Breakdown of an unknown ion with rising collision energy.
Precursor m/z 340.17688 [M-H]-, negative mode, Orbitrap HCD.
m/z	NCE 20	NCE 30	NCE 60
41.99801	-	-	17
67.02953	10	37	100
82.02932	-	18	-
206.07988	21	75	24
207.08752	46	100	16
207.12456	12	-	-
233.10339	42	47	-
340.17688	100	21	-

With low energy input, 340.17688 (C18H22N5O2-) is the prominent product ion; with high energy input, 67.02953 (C3H3N2-) is.
What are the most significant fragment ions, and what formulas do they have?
233.10339 C11H13N4O2-, 207.12456 C10H15N4O-, 207.08752 C9H11N4O2-, 206.07988 C9H10N4O2-, 82.02932 C4H4NO-, 67.02953 C3H3N2-, 41.99801 CNO-
Formula:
C18H23N5O2
Tentative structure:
Cc1ccc(N2CCN(CC(=O)NCCCn3ccnc3)C2=O)cc1
